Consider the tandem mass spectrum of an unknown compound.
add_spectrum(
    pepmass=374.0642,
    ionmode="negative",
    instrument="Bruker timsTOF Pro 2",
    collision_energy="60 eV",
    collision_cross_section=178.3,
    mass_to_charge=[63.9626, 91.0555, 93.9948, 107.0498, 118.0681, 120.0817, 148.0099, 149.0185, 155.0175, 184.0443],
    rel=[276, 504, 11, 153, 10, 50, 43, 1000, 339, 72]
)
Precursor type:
[M-H]-
Formula:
C17H17N3O3S2
Name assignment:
N-(1,3-benzothiazol-2-yl)-2-(N-methyl-4-methylbenzenesulfonamido)acetamide
SMILES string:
c1cc(C)ccc1S(=O)(=O)N(C)CC(=O)Nc1nc2ccccc2s1
